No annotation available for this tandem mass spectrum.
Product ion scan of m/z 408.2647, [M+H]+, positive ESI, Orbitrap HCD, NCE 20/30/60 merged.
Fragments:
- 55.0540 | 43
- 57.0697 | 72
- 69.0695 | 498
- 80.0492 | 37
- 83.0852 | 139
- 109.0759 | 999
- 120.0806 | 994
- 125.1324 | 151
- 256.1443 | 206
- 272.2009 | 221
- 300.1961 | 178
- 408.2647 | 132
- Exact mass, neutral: 407.2573
- What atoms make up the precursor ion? C25H34N3O2+
- Suggest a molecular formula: C25H33N3O2
- From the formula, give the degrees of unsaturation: 11
- Predicted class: Carboxylic acids and derivatives
- What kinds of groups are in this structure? amide; benzene ring; pyridine
- Which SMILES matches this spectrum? CC(C)C1CCC(C(=O)NC(Cc2ccccc2)C(=O)NCc2cccnc2)CC1
- Compound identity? trans-N-[(2R)-1-oxo-3-phenyl-1-(pyridin-3-ylmethylamino)propan-2-yl]-4-propan-2-ylcyclohexane-1-carboxamide
